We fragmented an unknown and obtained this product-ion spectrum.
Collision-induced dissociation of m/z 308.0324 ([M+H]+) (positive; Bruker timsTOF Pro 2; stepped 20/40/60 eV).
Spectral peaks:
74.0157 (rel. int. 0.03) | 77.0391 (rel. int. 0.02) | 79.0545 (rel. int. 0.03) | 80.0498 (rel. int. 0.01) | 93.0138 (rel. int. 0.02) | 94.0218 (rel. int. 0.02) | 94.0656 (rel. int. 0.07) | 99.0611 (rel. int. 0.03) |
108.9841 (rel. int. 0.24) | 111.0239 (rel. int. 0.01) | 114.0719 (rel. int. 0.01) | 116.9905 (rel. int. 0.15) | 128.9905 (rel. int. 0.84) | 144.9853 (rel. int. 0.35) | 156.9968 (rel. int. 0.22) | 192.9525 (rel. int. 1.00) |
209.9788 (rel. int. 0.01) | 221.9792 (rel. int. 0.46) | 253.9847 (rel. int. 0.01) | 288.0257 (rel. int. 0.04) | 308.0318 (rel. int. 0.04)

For [M+H]+ the neutral molecule weighs 308.0324 - 1.0073 = 307.0251.
Formula: C12H12ClF2NO2S, +1.9 ppm, RDBE 6 (one of 73 candidates at 10 ppm).
Product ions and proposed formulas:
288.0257 C12H12ClFNO2S+, loss of hydrogen fluoride (FH)
221.9792 C7H6ClFNO2S+, loss of C5H7F
192.9525 C6H3ClFO2S+, loss of C6H10FN
128.9905 C6H3ClF+, loss of C6H10FNO2S
108.9841 C6H2Cl+, loss of C6H11F2NO2S
94.0656 C6H8N+, loss of C6H5ClF2O2S
79.0545 C6H7+, loss of C6H6ClF2NO2S
74.0157 C6H2+, loss of C6H11ClF2NO2S
Our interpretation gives (1R,5S,6R)-3-(2-chloro-4-fluorobenzenesulfonyl)-6-(fluoromethyl)-3-azabicyclo[3.1.0]hexane (C12H12ClF2NO2S): O=S(=O)(c1ccc(F)cc1Cl)N1CC2C(CF)C2C1
